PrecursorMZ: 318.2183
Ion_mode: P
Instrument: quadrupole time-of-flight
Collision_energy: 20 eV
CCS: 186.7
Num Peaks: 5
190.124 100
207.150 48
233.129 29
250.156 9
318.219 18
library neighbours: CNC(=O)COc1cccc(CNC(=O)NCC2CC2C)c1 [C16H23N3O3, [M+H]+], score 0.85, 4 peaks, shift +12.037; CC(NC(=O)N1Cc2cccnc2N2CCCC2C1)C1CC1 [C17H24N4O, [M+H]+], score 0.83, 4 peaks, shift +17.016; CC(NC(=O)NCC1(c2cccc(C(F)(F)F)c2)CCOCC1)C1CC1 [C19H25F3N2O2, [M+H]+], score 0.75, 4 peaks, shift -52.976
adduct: [M+H]+
neutral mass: 317.2103
formula: C18H27N3O2
name: 1-[1-(3-methoxyphenyl)piperidin-3-yl]-3-(2-methylbut-3-en-2-yl)urea
smiles: C=CC(C)(C)NC(=O)NC1CCCN(c2cccc(OC)c2)C1
